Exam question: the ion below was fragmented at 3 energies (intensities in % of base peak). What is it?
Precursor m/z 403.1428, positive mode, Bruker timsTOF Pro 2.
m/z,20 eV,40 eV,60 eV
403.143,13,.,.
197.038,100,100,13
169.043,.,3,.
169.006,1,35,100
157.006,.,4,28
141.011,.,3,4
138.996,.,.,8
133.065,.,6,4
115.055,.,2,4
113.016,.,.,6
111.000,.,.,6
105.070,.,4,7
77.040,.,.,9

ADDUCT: [M+H]+
FORMULA: C21H23ClN2O4
SMILES: CN(C)C(=O)C1CN(Cc2cc(Cl)c3c(c2)OCCCO3)c2ccccc2O1
